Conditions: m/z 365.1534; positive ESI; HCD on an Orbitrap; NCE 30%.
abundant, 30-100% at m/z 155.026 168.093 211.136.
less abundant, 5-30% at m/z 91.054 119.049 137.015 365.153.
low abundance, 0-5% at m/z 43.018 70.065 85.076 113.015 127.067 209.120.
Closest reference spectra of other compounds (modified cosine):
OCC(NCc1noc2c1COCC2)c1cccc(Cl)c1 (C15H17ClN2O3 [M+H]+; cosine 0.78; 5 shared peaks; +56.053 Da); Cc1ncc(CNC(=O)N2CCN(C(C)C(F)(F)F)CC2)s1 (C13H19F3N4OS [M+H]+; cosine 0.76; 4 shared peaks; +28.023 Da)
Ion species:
[M+H]+
What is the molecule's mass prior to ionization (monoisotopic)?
364.1466
Molecular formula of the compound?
C18H22ClFN4O
Major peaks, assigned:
211.136 C10H16FN4+, 168.093 C8H11FN3+, 155.026 C8H8ClO+
Inferred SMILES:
CCc1ncnc(N2CCN(C(CO)c3ccc(Cl)cc3)CC2)c1F
